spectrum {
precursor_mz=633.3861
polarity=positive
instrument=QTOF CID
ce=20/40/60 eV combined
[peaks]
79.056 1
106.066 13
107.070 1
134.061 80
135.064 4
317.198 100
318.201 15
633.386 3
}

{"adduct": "[2M+H]+", "formula": "C17H24N4O2", "precursor_ion": "C34H49N8O4+", "smiles": "CC(C)N1C(=O)NC2CN(C(=O)c3cc[nH]c3C3CC3)CCC21"}
